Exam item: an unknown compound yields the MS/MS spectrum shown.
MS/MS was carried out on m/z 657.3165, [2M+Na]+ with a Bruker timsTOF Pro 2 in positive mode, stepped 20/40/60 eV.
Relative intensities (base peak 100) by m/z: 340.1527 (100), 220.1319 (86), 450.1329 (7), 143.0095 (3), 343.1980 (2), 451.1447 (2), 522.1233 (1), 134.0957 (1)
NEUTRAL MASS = 317.1627
PRECURSOR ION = C36H46N2NaO8+
FRAGMENTS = 340.1527 C18H23NNaO4+; 220.1319 C11H19NNaO2+
FORMULA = C18H23NO4
RDBE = 8
GROUPS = ester; amide; phenol; benzene ring
NAME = [(1-{bicyclo[2.2.1]heptan-2-yl}ethyl)carbamoyl]methyl 2-hydroxybenzoate
SMILES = CC(NC(=O)COC(=O)c1ccccc1O)C1CC2CCC1C2
